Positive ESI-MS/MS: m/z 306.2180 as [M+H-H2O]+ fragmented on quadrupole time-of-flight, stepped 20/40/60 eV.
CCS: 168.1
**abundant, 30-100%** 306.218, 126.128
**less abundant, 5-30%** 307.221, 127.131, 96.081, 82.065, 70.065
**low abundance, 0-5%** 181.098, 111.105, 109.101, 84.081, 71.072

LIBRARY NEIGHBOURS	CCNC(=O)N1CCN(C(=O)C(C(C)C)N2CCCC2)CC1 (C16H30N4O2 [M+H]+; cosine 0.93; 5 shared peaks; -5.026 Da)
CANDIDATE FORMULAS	C17H29N3O3 (+1.2 ppm), C17H29F4N (-7.2 ppm), C15H28F3N3O (+8.8 ppm), C12H27F2N7O (-10.0 ppm); 16 CHNOPSFCl formulas within 10 ppm
FORMULA	C17H29N3O3
FRAGMENTS	126.128 C8H16N+, 96.081 C6H10N+, 70.065 C4H8N+
SMILES	Cc1noc(C)c1CCCNC(=O)N1CC(C)(C)OC(C)(C)C1
